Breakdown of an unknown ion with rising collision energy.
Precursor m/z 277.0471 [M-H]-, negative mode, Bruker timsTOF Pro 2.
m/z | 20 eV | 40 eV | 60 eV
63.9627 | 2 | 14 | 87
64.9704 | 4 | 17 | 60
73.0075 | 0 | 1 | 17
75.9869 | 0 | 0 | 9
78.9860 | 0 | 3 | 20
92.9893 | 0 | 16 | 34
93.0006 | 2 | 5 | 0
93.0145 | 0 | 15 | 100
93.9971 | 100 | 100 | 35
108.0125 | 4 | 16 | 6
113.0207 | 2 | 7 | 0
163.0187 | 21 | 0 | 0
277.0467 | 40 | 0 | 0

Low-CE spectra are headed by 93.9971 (CH4NO2S-); high-CE spectra are headed by 93.0145 (C6H2F-).
1. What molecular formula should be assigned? C10H12F2N2O3S
2. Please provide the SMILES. c1(F)cc(F)ccc1C(=O)NCCS(=O)(=O)NC
